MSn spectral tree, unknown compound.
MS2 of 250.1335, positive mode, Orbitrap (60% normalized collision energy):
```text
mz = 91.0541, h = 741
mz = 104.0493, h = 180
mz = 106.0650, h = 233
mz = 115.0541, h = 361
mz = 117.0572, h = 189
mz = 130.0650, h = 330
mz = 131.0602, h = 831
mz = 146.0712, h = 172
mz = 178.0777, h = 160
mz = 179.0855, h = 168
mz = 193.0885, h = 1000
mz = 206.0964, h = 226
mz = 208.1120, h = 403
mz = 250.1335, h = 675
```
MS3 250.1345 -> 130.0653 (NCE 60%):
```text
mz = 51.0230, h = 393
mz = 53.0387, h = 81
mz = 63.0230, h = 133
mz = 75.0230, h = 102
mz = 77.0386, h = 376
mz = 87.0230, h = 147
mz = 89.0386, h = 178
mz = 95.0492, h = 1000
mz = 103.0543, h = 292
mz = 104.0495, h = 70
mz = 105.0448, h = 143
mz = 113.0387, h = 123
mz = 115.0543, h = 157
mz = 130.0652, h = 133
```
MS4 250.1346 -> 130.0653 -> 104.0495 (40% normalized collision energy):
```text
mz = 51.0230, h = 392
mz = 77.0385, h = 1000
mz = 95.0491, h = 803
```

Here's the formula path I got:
C16H16N3+ -(C7H8N2)-> C9H8N+ -(C2H2)-> C7H6N+
ADDUCT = [M+H]+
FORMULA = C16H15N3
CLASS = Benzazepines / Dibenzazepines
SMILES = NC1=NCC2c3ccccc3Cc3ccccc3N12
NAME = epinastine
